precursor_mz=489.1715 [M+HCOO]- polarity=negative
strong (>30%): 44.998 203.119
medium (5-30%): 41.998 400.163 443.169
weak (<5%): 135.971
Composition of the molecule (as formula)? C23H26ClFN4O2
Give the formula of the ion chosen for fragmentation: C24H27ClFN4O4-
Main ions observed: 203.119 C12H15N2O-, 41.998 CNO-
What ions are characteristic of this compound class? 41.998 = cyanate
Annotated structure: NC(=O)C1(c2ccccc2)CCN(C(=O)NC2CCN(c3ccc(Cl)c(F)c3)C2)CC1
MS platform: Orbitrap ID-X
Which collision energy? NCE 20%
